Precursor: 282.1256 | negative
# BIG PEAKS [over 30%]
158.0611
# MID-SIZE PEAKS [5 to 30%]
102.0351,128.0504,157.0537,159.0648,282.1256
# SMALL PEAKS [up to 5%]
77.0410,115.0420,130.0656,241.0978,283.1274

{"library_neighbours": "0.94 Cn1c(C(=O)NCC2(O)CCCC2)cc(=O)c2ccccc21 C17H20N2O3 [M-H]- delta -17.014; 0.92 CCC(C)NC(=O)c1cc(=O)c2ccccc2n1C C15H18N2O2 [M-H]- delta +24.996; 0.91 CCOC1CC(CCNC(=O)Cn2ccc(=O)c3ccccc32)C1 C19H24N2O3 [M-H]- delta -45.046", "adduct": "[M-H]-", "neutral_mass": "283.1321", "formula": "C16H17N3O2", "fragments": "158.0611 C10H8NO-, 157.0537 C10H7NO-, 128.0504 C9H6N-", "groups": "amide; nitrile; benzene ring; pyridine", "smiles": "CCC(CC#N)NC(=O)c1cc(=O)c2ccccc2n1C", "instrument": "Bruker timsTOF Pro 2", "collision_energy": "stepped 20/40/60 eV", "ccs": "168.3"}
